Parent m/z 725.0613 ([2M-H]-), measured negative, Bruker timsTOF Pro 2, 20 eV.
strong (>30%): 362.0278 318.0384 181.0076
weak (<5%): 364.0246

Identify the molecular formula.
C15H13N3O4S2
Note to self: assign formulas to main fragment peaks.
181.0076 C7H5N2O2S-
Candidate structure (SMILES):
c1nc(C)c(C#N)cc1S(=O)(=O)N1CCc2sccc2C1C(=O)O
Compound:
5-[(5-cyano-6-methylpyridin-3-yl)sulfonyl]-4H,5H,6H,7H-thieno[3,2-c]pyridine-4-carboxylic acid
